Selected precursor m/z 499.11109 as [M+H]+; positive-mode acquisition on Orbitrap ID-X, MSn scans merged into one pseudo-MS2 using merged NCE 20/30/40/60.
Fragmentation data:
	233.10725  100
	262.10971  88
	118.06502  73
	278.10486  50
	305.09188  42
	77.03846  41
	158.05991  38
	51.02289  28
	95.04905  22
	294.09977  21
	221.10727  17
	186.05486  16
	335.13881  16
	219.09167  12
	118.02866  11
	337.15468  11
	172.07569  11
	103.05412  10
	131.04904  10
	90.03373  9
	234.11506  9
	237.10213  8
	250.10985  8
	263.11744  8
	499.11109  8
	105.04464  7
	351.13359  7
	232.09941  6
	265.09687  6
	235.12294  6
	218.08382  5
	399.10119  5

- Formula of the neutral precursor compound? C23H22N4O5S2
- Motif-indicating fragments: 77.03846 = phenyl
- Structural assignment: CCOC(=O)C1(C)C=C(Nc2ccc(S(=O)(=O)Nc3nccs3)cc2)C(=O)N1c1ccccc1
